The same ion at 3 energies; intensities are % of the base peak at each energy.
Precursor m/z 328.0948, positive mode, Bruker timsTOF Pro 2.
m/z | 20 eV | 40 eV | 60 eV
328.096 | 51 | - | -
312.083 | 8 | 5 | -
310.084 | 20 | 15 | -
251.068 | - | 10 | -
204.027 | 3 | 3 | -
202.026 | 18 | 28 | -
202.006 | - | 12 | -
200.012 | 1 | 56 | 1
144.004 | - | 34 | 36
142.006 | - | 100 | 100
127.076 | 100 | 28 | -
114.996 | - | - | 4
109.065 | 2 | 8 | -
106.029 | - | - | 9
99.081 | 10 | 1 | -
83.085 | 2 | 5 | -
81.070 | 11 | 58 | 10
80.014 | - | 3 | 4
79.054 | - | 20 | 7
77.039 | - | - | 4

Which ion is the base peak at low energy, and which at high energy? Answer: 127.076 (C7H11O2+) and 142.006 (C6H5ClNO+), respectively.
Adduct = [M+H]+
Fragments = 310.084 C15H17ClNO4+, 202.026 C8H9ClNO3+, 142.006 C6H5ClNO+, 127.076 C7H11O2+, 99.081 C6H11O+, 81.070 C6H9+, 79.054 C6H7+
Formula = C15H18ClNO5
Smiles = CC1CC(C(=O)Nc2ccc(OCC(=O)O)c(Cl)c2)CCO1
Name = 2-[2-chloro-4-(2-methyloxane-4-amido)phenoxy]acetic acid
